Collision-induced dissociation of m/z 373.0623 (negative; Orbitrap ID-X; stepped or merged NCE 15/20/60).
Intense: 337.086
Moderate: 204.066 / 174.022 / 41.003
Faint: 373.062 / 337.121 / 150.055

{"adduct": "[M+Cl]-", "formula": "C15H18N2O5S", "fragments": "337.086 C15H17N2O5S-; 204.066 C11H10NO3-; 174.022 C6H8NO3S-; 41.003 C2HO-", "neutral_losses": "ClH (hydrogen chloride) to 337.086", "groups": "ester; amide; methoxy; sulfonamide; benzene ring", "smiles": "COC(=O)c1ccc(NC(=O)C2CN(S(=O)(=O)C3CC3)C2)cc1"}
